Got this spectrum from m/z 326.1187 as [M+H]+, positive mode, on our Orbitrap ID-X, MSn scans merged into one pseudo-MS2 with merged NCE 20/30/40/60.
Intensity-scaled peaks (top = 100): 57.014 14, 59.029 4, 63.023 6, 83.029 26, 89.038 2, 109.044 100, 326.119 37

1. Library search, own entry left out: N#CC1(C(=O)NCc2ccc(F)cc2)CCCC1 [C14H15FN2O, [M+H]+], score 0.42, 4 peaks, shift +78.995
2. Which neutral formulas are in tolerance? C19H16FNO3 (0.0 ppm), C22H15NO2 (+3.5 ppm), C14H16F5NO2 (+4.0 ppm); 29 CHNOPSFCl formulas within 5 ppm
3. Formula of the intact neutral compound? C19H16FNO3
4. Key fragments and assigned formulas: 109.044 C7H6F+
5. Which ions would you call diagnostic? 109.044 = fluorobenzyl
6. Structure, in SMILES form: COC(=O)c1cc(OCc2ccccc2F)c2cc(C)ccc2n1
